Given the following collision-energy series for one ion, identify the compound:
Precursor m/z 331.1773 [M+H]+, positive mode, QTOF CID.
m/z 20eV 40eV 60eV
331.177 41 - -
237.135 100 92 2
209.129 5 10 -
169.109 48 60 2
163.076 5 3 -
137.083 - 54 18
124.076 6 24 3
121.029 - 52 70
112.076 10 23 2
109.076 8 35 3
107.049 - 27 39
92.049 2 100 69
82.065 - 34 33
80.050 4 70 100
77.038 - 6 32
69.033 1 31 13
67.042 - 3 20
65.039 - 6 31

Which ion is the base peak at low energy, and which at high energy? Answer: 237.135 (C11H17N4O2+) and 80.050 (C5H6N+), respectively.
FORMULA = C17H22N4O3
SMILES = COC1CN(C(=O)CCCOc2ccccc2)CC1c1c[nH]nn1
NAME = 1-[(3S,4S)-3-methoxy-4-(1H-1,2,3-triazol-4-yl)pyrrolidin-1-yl]-4-phenoxybutan-1-one
